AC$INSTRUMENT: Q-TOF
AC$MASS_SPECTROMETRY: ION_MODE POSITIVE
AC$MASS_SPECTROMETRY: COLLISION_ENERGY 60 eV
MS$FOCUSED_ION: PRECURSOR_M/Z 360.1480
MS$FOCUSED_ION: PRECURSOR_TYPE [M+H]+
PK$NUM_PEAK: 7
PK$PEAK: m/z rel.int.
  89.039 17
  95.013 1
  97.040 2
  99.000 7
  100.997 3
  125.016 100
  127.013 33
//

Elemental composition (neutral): C19H22ClN3O2
Proposed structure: N(Cc1ccccc1Cl)(C(=O)c1ccc(=O)n(CC)n1)C1CCCC1
